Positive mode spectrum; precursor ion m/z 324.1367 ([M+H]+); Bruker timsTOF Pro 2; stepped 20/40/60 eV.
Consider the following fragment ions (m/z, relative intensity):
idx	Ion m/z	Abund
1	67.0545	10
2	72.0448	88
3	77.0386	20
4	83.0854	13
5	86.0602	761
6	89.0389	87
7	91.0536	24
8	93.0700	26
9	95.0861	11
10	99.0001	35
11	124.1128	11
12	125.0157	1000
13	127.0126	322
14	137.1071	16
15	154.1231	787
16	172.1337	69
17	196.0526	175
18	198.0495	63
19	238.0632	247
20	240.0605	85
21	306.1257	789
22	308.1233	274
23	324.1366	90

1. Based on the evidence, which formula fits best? C17H22ClNO3
2. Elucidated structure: O=C(Cc1cccc(Cl)c1)N1CCOCC1C1CCCC1O
